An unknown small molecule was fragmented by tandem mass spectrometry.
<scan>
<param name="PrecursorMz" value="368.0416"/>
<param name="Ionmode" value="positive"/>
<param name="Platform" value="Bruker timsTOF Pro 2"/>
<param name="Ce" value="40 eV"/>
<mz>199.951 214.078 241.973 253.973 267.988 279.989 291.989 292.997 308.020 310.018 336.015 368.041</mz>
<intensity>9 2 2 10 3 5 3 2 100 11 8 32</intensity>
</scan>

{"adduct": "[M+H]+", "formula": "C15H15BrFN3O2", "groups": "ester; methoxy; benzene ring; aryl fluoride; aryl bromide", "smiles": "COC(=O)C1CCc2nnc(-c3ccc(F)cc3Br)n2CC1"}
